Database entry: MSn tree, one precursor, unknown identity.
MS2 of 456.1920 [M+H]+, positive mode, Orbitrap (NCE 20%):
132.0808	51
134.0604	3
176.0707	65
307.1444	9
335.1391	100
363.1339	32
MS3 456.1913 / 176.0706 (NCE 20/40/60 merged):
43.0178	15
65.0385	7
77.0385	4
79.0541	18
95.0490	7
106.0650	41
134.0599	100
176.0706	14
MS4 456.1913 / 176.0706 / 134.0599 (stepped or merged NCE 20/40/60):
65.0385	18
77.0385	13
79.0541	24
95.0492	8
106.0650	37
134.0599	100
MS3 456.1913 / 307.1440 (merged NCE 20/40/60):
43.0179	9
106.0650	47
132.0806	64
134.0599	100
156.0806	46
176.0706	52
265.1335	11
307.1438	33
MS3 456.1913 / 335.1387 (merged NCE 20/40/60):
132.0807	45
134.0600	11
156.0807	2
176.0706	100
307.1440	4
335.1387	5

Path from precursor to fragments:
C27H26N3O4+, minus C17H16N2O2 gives C10H10NO2+, minus C2H2O gives C8H8NO+
C27H26N3O4+, minus C8H7NO2 gives C19H19N2O2+
C27H26N3O4+, minus C7H7NO gives C20H19N2O3+
{"formula": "C27H25N3O4", "smiles": "CC(=O)N1CC(C(=O)N2c3ccccc3CCC2C(=O)Nc2ccccc2)Oc2ccccc21"}
